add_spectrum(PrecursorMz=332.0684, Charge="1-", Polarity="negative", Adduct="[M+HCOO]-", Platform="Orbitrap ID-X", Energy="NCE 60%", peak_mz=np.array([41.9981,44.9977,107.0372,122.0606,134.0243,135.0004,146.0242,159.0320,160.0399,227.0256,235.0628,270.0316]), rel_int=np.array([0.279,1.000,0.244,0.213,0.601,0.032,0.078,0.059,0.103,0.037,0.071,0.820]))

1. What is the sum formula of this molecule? C16H14ClNO2
2. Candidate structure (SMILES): Clc1ccc(C=CC(=O)Nc2cccc(OC)c2)cc1
